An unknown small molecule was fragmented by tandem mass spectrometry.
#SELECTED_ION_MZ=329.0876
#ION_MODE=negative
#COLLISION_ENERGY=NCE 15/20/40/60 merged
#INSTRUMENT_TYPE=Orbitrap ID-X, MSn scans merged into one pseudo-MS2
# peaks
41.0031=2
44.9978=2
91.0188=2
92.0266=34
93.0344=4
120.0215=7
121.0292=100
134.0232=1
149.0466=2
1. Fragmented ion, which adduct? [M+HCOO]-
2. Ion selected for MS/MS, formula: C14H17O9-
3. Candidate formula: C13H16O7
4. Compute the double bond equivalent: 6
5. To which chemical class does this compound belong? Organic oxygen compounds > Organooxygen compounds > Carbohydrates and carbohydrate conjugates
6. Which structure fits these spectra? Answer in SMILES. O=Cc1ccc(OC2OC(CO)C(O)C(O)C2O)cc1
7. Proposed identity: Helicide
